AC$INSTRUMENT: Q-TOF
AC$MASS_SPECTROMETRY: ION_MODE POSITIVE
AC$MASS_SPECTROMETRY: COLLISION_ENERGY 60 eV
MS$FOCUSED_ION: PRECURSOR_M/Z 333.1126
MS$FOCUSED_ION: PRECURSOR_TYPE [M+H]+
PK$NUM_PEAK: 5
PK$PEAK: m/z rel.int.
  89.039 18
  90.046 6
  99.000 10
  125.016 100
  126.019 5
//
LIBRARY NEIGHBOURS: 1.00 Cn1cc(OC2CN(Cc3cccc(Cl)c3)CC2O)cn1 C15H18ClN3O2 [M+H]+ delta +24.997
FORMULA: C16H17ClN4O2
PRECURSOR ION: C16H18ClN4O2+
DIAGNOSTIC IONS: 125.016 = chlorobenzyl
SMILES: CC(C)(O)Cn1cnc2c(cnn2Cc2ccc(Cl)cc2)c1=O
